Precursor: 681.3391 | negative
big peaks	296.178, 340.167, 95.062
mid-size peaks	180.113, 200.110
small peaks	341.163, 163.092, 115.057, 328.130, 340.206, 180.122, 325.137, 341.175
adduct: [2M-H]-
formula: C19H23N3O3
precursor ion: C38H45N6O6-
fragments: 340.167 C19H22N3O3-; 296.178 C18H22N3O-; 200.110 C13H14NO-; 180.113 C9H14N3O-; 95.062 C5H7N2-
smiles: Cc1cc(C)n(C(C)CC(=O)NC2CC(C(=O)O)c3ccccc32)n1
instrument: Bruker timsTOF Pro 2
collision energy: 20/40/60 eV combined
ccs: 262.3
